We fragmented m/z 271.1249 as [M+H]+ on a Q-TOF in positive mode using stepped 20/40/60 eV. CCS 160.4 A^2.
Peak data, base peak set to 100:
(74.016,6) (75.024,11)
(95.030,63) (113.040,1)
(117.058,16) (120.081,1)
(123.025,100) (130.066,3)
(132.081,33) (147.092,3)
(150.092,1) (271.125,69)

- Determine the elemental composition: C16H15FN2O
- Annotation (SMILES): O=C(c1ccc(F)cc1)N1CCCC1c1ccccn1
- What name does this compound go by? 2-[1-(4-fluorobenzoyl)pyrrolidin-2-yl]pyridine
